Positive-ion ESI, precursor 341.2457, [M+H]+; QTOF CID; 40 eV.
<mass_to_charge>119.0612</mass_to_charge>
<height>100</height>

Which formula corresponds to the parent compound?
C19H28N6
Assigned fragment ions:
119.0612 C7H7N2+
Write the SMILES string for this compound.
c1cnn(C)c1C1C(CN(C)Cc2cc(C#N)n(C)c2)CCCN1C
